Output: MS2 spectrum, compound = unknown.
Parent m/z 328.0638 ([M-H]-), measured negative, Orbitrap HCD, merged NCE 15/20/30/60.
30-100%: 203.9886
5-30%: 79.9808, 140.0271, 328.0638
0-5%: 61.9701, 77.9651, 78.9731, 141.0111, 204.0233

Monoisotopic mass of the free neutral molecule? 329.0713
PRECURSOR_FORMULA: C12H15ClN5O2S-
Fragment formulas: 203.9886 C7H7ClNO2S-, 79.9808 H2NO2S-
Identify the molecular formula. C12H16ClN5O2S
Notes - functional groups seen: aniline nitrogen, sulfonamide, benzene ring, aryl chloride
Which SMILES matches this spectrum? Cc1cc(S(=O)(=O)NCc2nc(N(C)C)n[nH]2)ccc1Cl
